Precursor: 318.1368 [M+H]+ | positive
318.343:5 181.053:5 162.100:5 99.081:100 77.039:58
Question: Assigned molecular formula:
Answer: C14H23NO5S
Question: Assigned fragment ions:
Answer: 99.081 C6H11O+, 77.039 C6H5+
Question: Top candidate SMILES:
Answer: O=C(O)C12CCCC1CN(S(=O)(=O)CC1CCOCC1)C2
Question: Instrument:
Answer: Bruker timsTOF Pro 2
Question: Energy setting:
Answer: 60 eV
Question: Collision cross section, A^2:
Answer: 171.1
